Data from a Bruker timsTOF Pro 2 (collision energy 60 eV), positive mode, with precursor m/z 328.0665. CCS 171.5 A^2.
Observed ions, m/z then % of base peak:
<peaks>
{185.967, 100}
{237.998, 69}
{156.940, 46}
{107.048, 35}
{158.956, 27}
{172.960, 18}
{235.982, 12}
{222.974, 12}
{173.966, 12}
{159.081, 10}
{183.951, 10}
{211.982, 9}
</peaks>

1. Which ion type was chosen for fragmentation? [M+H]+
2. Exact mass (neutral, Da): 327.0582
3. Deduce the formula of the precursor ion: C13H19BrN3O2+
4. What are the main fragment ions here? 237.998 C9H9BrN3+; 185.967 C5H5BrN3+; 156.940 C4H2BrN2+
5. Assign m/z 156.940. C4H2BrN2+
6. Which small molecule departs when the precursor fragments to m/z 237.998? C4H10O2
7. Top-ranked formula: C13H18BrN3O2
8. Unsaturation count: 6
9. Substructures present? ester; aniline nitrogen; piperidine; pyrimidine; aryl bromide
10. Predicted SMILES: CCOC(=O)CC1CCN(c2ncc(Br)cn2)CC1
11. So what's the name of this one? ethyl 2-[1-(5-bromopyrimidin-2-yl)piperidin-4-yl]acetate
